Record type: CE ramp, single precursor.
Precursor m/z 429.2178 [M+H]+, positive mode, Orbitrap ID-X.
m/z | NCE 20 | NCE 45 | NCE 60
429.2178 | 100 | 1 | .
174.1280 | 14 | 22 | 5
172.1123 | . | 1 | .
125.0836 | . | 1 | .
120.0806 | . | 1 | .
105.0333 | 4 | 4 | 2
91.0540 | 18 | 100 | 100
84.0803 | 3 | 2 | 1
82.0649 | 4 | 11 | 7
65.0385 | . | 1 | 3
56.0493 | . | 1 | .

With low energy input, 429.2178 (C27H29N2O3+) is the prominent product ion; with high energy input, 91.0540 (C7H7+) is.
{"fragments": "174.1280 C12H16N+; 91.0540 C7H7+; 82.0649 C5H8N+", "formula": "C27H28N2O3", "class": "Benzenoids > Benzene and substituted derivatives > Benzophenones", "smiles": "O=C(COc1ccc(C(=O)c2ccccc2)cc1)NC1CCN(Cc2ccccc2)CC1", "name": "AdipoRon"}
